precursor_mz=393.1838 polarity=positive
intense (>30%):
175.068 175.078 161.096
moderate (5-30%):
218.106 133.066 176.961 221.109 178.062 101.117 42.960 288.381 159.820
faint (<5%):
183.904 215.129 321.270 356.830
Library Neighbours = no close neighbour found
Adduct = [M+H]+
Formula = C21H21FN6O
Fragments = 221.109 C12H14FN2O+; 175.078 C11H10FN+; 175.068 C10H8FN2+
Rdbe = 14
Smiles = Cc1nc2c(C#N)cnn2c(C)c1CCC(=O)N1CCN(C)c2cc(F)ccc21
Instrument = Bruker timsTOF Pro 2
Collision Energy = 40 eV
Ccs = 198.5
